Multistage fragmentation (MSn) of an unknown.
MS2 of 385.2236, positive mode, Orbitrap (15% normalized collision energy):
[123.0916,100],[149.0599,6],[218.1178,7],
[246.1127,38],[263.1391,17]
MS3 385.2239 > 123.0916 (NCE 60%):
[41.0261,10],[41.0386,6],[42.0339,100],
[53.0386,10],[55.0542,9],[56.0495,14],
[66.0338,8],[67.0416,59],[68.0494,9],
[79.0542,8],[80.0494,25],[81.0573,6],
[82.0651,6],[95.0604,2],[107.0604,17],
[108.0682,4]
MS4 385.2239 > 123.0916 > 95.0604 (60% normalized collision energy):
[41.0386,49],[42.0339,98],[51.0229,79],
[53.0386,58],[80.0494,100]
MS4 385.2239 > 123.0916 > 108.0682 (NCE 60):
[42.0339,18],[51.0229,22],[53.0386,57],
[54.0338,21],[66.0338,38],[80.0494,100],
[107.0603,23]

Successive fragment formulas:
C21H29N4O3+ -(C14H18N2O3)-> C7H11N2+ -(C2H4)-> C5H7N2+
C21H29N4O3+ -(C14H18N2O3)-> C7H11N2+ -(CH3)-> C6H8N2+
What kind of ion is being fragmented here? [M+H]+
Molecular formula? C21H28N4O3
What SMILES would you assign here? n1c(C)c(C(C)NC(=O)C2CCCN2C(=O)c2ccccc2OCC)cn1C
